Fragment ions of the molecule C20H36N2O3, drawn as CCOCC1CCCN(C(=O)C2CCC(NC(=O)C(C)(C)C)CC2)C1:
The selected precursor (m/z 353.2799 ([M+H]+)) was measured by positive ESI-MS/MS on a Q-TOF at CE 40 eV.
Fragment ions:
144.1387 / 999, 126.0917 / 489, 252.1964 / 270, 98.0970 / 260, 81.0706 / 232, 182.1544 / 165, 102.0920 / 138, 251.2120 / 38
Collision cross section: 196.4
